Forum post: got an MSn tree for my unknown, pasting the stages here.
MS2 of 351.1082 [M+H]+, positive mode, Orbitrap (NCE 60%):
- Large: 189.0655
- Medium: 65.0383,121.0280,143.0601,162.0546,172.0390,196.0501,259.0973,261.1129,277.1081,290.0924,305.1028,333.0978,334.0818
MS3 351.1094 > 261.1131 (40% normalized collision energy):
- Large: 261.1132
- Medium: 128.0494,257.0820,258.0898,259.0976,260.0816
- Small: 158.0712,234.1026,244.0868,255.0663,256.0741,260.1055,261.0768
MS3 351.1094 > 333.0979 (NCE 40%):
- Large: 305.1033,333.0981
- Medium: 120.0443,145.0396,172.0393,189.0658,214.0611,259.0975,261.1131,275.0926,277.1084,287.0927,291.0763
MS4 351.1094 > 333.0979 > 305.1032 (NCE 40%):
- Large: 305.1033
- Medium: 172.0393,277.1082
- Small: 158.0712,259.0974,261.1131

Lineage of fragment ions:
C18H15N4O4+ -(C2H2O4)-> C16H13N4+
C18H15N4O4+ -(H2O)-> C18H13N4O3+ -(CO)-> C17H13N4O2+
- From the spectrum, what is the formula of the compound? C18H14N4O4
- Give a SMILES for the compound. O=C(O)c1ccc(Nc2nccc(Nc3cccc(C(=O)O)c3)n2)cc1
